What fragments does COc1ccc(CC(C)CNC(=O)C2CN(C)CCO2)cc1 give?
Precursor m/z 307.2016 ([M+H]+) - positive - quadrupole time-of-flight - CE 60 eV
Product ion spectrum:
70.0658:25 72.0813:19 77.0394:18 78.0468:6 82.0654:2 85.0531:5 91.0548:21 98.0608:2 100.0761:100 106.0419:4 121.0654:86
